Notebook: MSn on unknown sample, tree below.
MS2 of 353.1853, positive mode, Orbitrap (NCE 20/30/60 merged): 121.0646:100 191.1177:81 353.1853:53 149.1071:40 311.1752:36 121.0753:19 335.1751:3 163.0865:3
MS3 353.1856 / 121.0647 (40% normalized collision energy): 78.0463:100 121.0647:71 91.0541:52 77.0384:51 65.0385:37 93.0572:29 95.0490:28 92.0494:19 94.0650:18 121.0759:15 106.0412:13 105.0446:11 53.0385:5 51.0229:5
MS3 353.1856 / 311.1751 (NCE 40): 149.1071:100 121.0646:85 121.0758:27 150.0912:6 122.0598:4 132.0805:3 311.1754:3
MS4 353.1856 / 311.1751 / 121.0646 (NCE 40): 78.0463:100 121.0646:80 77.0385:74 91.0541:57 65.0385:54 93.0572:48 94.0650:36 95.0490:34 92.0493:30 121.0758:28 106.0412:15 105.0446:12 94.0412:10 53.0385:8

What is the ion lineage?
C21H25N2O3+, minus C13H16N2O2 gives C8H9O+
C21H25N2O3+, minus C2H2O gives C19H23N2O2+, minus C11H14N2O gives C8H9O+
- Ionization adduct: [M+H]+
- What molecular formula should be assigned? C21H24N2O3
- SMILES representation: COc1ccc(CCC(=O)Nc2ccc3c(c2)N(C(C)=O)CCC3)cc1
